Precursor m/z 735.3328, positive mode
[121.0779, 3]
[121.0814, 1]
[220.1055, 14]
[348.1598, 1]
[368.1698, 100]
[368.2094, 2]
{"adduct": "[2M+H]+", "formula": "C17H20F3N5O", "fragments": "368.1698 C17H21F3N5O+; 220.1055 C9H13F3N3+", "rdbe": "9", "smiles": "O=C(C1CCc2[nH]ncc2C1)N1CCCC(c2cc(C(F)(F)F)[nH]n2)C1", "instrument": "Bruker timsTOF Pro 2", "collision_energy": "20/40/60 eV combined", "ccs": "255.7"}
